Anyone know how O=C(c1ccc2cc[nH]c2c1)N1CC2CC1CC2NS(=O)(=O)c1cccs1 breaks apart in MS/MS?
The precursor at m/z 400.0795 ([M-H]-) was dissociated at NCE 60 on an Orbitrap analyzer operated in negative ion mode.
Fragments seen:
# <5%
80.050 [C5H6N-],116.050 [C8H6N-],144.012 [C5H6NO2S-],228.015 [C9H10NO2S2-],254.129 [C15H16N3O-]
# 5-30%
63.962 [O2S-],64.970 [HO2S-],82.995 [C4H3S-],96.999 [C4H3NS-],146.957 [C4H3O2S2-],159.056 [C9H7N2O-],161.968 [C4H4NO2S2-],171.056 [C10H7N2O-],211.087 [C13H11N2O-],300.080 [C15H14N3O2S-]
# >30%
257.041 [C10H13N2O2S2-]
